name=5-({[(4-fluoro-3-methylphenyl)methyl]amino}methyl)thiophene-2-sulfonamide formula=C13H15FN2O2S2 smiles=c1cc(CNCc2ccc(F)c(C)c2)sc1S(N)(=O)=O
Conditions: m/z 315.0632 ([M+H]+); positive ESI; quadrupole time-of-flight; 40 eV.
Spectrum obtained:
| Mass | height | ion |
| ----- | ----- | ----- |
| 77.0394 | 0.03 |  |
| 103.0547 | 0.05 | C8H7+ |
| 112.0220 | 0.29 | C5H6NS+ |
| 113.0061 | 0.07 |  |
| 123.0608 | 1.00 | C8H8F+ |
| 175.9839 | 0.08 | C5H6NO2S2+ |
Ion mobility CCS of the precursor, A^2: 176.8
